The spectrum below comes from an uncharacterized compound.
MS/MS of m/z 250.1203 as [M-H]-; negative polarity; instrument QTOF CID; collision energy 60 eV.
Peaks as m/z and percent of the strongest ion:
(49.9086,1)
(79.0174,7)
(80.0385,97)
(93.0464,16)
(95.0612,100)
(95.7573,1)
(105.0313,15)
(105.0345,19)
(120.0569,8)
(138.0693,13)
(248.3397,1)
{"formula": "C12H17N3O3", "smiles": "CCc1cc(C(=O)NC2(CC(=O)O)CCC2)n[nH]1"}
